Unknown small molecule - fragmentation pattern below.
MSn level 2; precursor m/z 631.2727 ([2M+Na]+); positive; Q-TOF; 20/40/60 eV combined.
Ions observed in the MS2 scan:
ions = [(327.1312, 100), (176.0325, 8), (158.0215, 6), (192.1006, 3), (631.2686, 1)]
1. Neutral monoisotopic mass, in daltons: 304.1423
2. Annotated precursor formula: C32H40N4NaO8+
3. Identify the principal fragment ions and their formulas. 327.1312 C16H20N2NaO4+, 176.0325 C7H7NNaO3+, 158.0215 C7H5NNaO2+
4. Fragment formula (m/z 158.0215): C7H5NNaO2+
5. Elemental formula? C16H20N2O4
6. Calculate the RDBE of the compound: 8
7. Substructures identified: carboxylic acid; amide; pyridine; pyrrolidine
8. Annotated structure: O=C(O)C1CC2CCCCC2N1C(=O)Cn1ccccc1=O
